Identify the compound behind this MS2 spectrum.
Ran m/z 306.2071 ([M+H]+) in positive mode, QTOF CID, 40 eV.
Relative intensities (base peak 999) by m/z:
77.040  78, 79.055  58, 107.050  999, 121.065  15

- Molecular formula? C18H27NO3
- SMILES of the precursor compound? OC1(CNCc2ccccc2OC2CCCC2)CCOCC1
